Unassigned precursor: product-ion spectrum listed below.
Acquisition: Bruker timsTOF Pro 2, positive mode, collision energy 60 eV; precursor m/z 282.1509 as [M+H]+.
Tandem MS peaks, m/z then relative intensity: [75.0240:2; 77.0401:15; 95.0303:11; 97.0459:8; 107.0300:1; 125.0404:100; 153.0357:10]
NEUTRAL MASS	281.1427
PRECURSOR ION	C15H21FNO3+
FRAGMENTS	153.0357 C8H6FO2+, 125.0404 C7H6FO+, 97.0459 C6H6F+, 95.0303 C6H4F+
FORMULA	C15H20FNO3
RDBE	6
GROUPS	carboxylic acid; tertiary amine; benzene ring; aryl fluoride
SMILES	CCN(Cc1ccc(C(=O)O)cc1F)CC1CCOC1
NAME	4-({ethyl[(oxolan-3-yl)methyl]amino}methyl)-3-fluorobenzoic acid
